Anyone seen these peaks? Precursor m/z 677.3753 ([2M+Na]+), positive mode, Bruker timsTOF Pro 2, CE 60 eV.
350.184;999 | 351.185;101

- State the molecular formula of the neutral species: C19H25N3O2
